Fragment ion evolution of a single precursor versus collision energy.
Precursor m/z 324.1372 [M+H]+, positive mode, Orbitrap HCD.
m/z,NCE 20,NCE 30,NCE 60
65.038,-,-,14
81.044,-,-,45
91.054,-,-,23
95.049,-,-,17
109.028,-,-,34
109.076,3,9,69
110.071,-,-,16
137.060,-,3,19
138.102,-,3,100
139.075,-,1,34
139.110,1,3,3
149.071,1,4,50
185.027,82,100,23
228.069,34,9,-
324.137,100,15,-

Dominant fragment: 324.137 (C15H22N3O3S+) at low energy, 138.102 (C7H12N3+) at high energy.
1. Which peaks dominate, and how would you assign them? 228.069 C10H14NO3S+; 185.027 C8H9O3S+; 138.102 C7H12N3+; 110.071 C5H8N3+; 109.076 C6H9N2+; 95.049 C6H7O+; 91.054 C7H7+; 81.044 C4H5N2+
2. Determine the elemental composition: C15H21N3O3S
3. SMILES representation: c1cc(OCC)ccc1S(=O)(=O)N(C)Cc1cnn(CC)c1
